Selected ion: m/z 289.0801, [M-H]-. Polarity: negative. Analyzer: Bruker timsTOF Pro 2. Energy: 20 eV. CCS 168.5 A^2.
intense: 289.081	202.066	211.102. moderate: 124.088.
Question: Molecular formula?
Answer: C10H18N4O2S2
Question: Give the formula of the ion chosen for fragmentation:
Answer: C10H17N4O2S2-
Question: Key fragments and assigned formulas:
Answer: 211.102 C9H15N4S-
Question: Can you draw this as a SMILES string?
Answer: CCc1nsc(NC2CCN(S(C)(=O)=O)CC2)n1
